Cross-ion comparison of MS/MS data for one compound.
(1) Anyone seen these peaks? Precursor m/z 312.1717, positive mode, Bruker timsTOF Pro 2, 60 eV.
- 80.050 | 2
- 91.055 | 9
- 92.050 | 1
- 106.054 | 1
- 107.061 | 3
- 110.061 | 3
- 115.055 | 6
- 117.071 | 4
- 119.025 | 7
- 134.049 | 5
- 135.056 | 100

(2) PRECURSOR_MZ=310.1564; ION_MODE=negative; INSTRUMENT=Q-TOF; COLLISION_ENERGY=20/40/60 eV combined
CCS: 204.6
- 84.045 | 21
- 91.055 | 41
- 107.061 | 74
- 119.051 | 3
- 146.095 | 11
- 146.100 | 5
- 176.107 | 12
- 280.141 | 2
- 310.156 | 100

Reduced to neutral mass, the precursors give 311.1644 from 312.1717 as [M+H]+; 311.1637 from 310.1564 as [M-H]-.
Elemental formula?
C18H21N3O2
Assign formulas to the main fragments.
from the [M-H]- precursor, 176.107 C11H14NO-, 107.061 C6H7N2-, 91.055 C7H7-, 84.045 C4H6NO-
Structure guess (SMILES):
Cc1cc(NC(=O)N2CCOC(Cc3ccccc3)C2)ccn1
